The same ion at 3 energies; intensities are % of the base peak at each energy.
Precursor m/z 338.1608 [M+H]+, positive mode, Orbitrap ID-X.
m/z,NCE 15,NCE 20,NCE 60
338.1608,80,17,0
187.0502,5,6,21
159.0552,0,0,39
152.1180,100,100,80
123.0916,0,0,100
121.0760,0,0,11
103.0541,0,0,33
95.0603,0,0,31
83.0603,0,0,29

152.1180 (C8H14N3+) is most intense at low collision energy but is overtaken by 123.0916 (C7H11N2+) at high collision energy.
Annotate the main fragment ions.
187.0502 C10H7N2O2+, 159.0552 C9H7N2O+, 152.1180 C8H14N3+, 123.0916 C7H11N2+, 121.0760 C7H9N2+, 95.0603 C5H7N2+, 83.0603 C4H7N2+
Elemental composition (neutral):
C18H19N5O2
Candidate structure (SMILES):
Cn1ccnc1C1CCN(C(=O)Cc2n[nH]c(=O)c3ccccc23)C1
